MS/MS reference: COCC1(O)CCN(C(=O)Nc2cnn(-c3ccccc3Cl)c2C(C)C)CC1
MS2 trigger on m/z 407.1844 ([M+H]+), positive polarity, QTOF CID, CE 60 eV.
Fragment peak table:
>30% at m/z 262.0751 [C13H13ClN3O+], 220.0288 [C10H7ClN3O+], 169.0772.
5-30% at m/z 246.0436 [C12H9ClN3O+], 219.0690 [C12H12ClN2+], 212.0831, 192.0387, 185.0606, 184.0959, 183.0915 [C12H11N2+], 177.0235 [C9H6ClN2+], 165.0226, 158.0485, 157.0703, 138.0113, 96.0815 [C6H10N+].
